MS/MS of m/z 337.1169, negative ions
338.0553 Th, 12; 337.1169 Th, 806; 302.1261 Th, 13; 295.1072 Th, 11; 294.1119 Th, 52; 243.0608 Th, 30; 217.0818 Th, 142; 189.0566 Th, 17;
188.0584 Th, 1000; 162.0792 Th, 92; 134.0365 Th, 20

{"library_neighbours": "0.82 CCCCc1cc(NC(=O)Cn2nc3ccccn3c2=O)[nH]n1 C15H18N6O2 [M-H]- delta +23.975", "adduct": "[M-H]-", "neutral_mass": "338.1240", "formula": "C15H14N8O2", "fragments": "188.0584 C8H6N5O-, 162.0792 C7H8N5-", "name": "N-[3-(1-methyl-1H-imidazol-2-yl)-1H-pyrazol-5-yl]-2-{3-oxo-2H,3H-[1,2,4]triazolo[4,3-a]pyridin-2-yl}acetamide", "smiles": "Cn1ccnc1-c1cc(NC(=O)Cn2nc3ccccn3c2=O)[nH]n1", "instrument": "Bruker timsTOF Pro 2", "collision_energy": "20 eV", "ccs": "193.8"}
